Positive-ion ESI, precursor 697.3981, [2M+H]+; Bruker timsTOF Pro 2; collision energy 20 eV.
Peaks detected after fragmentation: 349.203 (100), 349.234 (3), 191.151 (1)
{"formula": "C21H24N4O"}
